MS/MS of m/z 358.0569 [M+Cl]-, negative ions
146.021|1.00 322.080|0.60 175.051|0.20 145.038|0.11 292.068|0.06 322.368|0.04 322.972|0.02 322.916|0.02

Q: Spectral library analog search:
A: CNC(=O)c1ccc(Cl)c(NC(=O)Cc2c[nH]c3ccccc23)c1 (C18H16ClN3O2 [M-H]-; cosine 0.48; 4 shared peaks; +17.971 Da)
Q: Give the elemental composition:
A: C15H12F3N3O2
Q: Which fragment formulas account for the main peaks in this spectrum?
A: 322.080 C15H11F3N3O2-, 146.021 C6H3F3N-
Q: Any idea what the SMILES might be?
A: c1nc2c(cc1NC(=O)c1ccc(C(F)(F)F)nc1)COCC2
Q: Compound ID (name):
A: N-{5H,7H,8H-pyrano[4,3-b]pyridin-3-yl}-6-(trifluoromethyl)pyridine-3-carboxamide
Q: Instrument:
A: Bruker timsTOF Pro 2
Q: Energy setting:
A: 40 eV
Q: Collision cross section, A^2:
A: 259.2
